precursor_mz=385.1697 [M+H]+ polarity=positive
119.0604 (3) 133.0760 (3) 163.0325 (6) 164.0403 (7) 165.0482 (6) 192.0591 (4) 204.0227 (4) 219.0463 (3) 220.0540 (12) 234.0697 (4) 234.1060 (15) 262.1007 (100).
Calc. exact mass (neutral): 384.1620. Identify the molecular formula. C20H24N4O2S. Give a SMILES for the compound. c1ccc(NC(=O)CSc2nnc3c(n2)C2(C)CCC3C2(C)C)c(OC)c1. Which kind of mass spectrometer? Orbitrap ID-X, MSn scans merged into one pseudo-MS2. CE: stepped or merged NCE 20/30/40/60.
